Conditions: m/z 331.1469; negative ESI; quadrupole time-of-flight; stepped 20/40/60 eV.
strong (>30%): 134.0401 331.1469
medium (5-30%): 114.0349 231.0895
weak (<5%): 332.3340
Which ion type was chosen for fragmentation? [M-H]-. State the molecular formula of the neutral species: C18H21FN2O3. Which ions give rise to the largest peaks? 134.0401 C8H5FN-; 114.0349 C8H4N-. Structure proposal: C1COCCC12CC(NC(=O)c1cc3cc(F)ccc3[nH]1)CCO2.
